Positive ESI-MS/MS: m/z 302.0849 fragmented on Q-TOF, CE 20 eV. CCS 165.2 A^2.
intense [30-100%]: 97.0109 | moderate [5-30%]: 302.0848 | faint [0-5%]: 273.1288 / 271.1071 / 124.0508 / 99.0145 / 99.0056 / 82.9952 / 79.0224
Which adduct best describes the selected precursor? [M+H-CH3OH]+. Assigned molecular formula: C17H19NO4S. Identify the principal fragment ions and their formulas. 124.0508 C7H8O2+; 97.0109 C5H5S+. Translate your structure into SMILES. c1c(C(=O)N(CCOC)Cc2cccs2)ccc2c1OCCO2.
